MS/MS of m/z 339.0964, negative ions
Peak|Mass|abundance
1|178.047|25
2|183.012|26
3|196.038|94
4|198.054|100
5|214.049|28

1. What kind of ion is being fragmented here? [M-H]-
2. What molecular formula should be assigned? C16H15F3N2O3
3. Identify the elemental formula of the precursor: C16H14F3N2O3-
4. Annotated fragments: 214.049 C10H7F3NO-, 198.054 C10H7F3N-, 196.038 C10H5F3N-, 178.047 C10H6F2N-
5. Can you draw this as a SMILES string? Cn1c(C(=O)N2CCC(C(=O)O)C2)cc2cc(C(F)(F)F)ccc21
6. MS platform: Orbitrap ID-X
7. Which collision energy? NCE 60
